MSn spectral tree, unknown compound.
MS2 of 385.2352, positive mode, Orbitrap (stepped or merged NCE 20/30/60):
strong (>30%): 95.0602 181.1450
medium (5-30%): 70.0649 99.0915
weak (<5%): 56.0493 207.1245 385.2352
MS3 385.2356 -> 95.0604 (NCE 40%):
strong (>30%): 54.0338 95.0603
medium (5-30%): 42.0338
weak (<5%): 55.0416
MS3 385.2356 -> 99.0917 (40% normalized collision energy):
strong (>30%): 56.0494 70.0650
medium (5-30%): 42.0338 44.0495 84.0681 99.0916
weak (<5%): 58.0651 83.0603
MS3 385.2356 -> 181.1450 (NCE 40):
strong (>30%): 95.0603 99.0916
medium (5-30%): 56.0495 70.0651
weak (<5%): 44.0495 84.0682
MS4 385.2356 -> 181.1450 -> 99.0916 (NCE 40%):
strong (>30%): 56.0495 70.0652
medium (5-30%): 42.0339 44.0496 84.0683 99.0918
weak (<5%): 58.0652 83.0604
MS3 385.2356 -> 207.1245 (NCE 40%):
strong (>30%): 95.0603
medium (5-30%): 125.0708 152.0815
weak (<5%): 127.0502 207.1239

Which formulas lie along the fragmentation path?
C20H29N6O2+ -(C15H22N4O2)-> C5H7N2+
C20H29N6O2+ -(C15H18N4O2)-> C5H11N2+
C20H29N6O2+ -(C11H12N2O2)-> C9H17N4+ -(C4H6N2)-> C5H11N2+
C20H29N6O2+ -(C10H14N2O)-> C10H15N4O+
- Which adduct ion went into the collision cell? [M+H]+
- Formula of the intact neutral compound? C20H28N6O2
- Compound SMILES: CC(C)C(=O)Nc1ccc(NC(=O)N2CCN(Cc3nccn3C)CC2)cc1
